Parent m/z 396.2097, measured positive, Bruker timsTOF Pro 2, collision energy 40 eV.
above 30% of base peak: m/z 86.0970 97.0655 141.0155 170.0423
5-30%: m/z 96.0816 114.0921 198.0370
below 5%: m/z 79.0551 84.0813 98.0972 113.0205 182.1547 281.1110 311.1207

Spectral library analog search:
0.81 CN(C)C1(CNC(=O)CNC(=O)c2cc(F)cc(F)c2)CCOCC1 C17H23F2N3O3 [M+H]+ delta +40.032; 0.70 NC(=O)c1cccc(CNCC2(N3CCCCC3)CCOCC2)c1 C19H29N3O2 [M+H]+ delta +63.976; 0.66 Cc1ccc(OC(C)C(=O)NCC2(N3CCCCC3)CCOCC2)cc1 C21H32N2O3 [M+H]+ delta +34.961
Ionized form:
[M+H]+
What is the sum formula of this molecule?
C20H27F2N3O3
For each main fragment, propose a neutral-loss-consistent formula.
198.0370 C9H6F2NO2+; 170.0423 C8H6F2NO+; 141.0155 C7H3F2O+; 114.0921 C6H12NO+; 97.0655 C6H9O+; 96.0816 C6H10N+; 86.0970 C5H12N+; 84.0813 C5H10N+
Identify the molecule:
2-[(3,4-difluorophenyl)formamido]-N-{[4-(piperidin-1-yl)oxan-4-yl]methyl}acetamide
Molecular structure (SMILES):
C(=O)(NCC(=O)NCC1(N2CCCCC2)CCOCC1)c1ccc(F)c(F)c1
